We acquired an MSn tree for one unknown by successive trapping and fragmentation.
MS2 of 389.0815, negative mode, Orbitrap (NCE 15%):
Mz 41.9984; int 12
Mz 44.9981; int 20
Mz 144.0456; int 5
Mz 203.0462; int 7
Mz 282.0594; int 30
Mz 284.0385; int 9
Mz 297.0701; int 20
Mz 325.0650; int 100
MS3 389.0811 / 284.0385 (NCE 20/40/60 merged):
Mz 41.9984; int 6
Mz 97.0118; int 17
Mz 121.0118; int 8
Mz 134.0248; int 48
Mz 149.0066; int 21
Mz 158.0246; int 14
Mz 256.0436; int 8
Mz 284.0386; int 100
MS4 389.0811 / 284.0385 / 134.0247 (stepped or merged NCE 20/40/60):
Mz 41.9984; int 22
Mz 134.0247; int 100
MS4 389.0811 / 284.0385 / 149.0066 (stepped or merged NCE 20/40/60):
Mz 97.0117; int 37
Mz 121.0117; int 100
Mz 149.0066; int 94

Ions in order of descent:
C18H17N2O6S-, minus C3H7NO3 gives C15H10NO3S-, minus C7H5NO2 gives C8H5OS-
1. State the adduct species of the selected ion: [M+HCOO]-
2. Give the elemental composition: C17H16N2O4S
3. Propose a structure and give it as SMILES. Cc1ccc(C(=O)CC2(O)C(=O)N(CC(N)=O)c3ccccc32)s1
